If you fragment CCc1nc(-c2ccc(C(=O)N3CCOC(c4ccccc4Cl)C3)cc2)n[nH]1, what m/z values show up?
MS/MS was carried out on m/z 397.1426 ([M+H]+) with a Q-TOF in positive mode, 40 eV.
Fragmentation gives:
m/z	интенсивность [%]	отнесение
172.0874	26	C10H10N3+
200.0825	100	C11H10N3O+
310.1107	6
397.1432	11	C21H22ClN4O2+
CCS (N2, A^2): 198.8
